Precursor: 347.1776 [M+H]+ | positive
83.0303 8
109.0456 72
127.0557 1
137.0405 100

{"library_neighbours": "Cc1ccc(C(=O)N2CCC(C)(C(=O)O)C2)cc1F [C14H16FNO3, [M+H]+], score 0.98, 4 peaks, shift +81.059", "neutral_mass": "346.1693", "formula": "C19H23FN2O3", "smiles": "Cc1cc(C(=O)N2C(C(=O)N3CCCC3)CC3OCCC32)ccc1F", "instrument": "Bruker timsTOF Pro 2", "collision_energy": "60 eV", "ccs": "179.9"}
